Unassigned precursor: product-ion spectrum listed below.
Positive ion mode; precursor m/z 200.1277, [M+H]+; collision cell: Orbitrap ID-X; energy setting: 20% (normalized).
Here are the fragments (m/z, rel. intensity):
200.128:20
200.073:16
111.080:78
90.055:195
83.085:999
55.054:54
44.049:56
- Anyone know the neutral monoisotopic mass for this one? 199.1208
- Determine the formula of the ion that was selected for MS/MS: C10H18NO3+
- MS2 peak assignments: 111.080 C7H11O+, 90.055 C3H8NO2+, 83.085 C6H11+
- Assignment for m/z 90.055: C3H8NO2+
- Which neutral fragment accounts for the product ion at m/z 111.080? C3H7NO2
- Best-fit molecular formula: C10H17NO3
- how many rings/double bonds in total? 3
- Which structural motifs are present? carboxylic acid; amide
- What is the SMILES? CC(NC(=O)C1CCCCC1)C(=O)O
- What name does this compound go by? (2S)-2-(cyclohexylformamido)propanoic acid
